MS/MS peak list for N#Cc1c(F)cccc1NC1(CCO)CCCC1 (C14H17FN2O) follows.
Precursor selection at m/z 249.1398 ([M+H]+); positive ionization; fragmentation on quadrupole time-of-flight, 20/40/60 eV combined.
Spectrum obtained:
strong (>30%): 95.0861 [C7H11+] 138.0360 249.1405 [C14H18FN2O+]
medium (5-30%): 67.0550 [C5H7+] 90.0345 91.0547 [C7H7+] 93.0705 110.0405 [C6H5FN+] 137.0514 [C7H6FN2+] 221.1086 [C12H14FN2O+]
weak (<5%): 77.0394 83.0298 117.0451 [C7H5N2+]
